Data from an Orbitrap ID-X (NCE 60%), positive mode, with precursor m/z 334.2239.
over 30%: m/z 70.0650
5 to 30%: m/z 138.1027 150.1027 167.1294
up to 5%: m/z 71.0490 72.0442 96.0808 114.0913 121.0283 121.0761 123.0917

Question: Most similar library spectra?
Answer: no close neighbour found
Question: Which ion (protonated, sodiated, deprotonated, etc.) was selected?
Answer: [M+H]+
Question: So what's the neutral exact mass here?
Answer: 333.2165
Question: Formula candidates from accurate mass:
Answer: C17H27N5O2 (+0.4 ppm), C17H35NOS2 (+1.9 ppm), C16H31NO6 (+4.5 ppm); 7 CHNOPSFCl formulas within 5 ppm
Question: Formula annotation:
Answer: C17H27N5O2
Question: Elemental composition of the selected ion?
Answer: C17H28N5O2+
Question: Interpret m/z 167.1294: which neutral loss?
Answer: C9H13NO2
Question: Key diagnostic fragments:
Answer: 70.0650 = pyrrolinium (proline/pyrrolidine immonium)
Question: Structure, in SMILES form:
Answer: C1CCCn2c(nnc2CNC(=O)C2CCCN2C(=O)CCC)C1
